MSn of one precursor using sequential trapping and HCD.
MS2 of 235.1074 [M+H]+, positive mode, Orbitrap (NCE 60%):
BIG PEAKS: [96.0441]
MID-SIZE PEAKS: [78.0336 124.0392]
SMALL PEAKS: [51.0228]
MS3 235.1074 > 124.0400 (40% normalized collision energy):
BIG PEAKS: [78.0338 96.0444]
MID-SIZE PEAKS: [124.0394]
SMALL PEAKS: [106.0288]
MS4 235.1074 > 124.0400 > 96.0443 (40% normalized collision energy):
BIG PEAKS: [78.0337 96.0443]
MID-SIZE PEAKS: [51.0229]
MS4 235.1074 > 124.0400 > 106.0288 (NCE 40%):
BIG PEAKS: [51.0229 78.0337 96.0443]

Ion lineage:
C12H15N2O3+ -(C6H9NO)-> C6H6NO2+ -(CO)-> C5H6NO+
C12H15N2O3+ -(C6H9NO)-> C6H6NO2+ -(H2O)-> C6H4NO+
{"formula": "C12H14N2O3", "smiles": "C(=O)(O)C1CCCN(C(=O)c2ccccn2)C1"}
